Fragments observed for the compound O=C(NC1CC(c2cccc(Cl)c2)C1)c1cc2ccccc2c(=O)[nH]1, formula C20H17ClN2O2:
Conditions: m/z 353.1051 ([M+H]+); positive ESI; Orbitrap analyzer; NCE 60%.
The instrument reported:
intense, over 30%: [130.078, 144.044, 162.055]
moderate, 5 to 30%: [89.038, 115.054, 117.033, 125.015, 128.062, 129.070]
faint, up to 5%: [190.050]
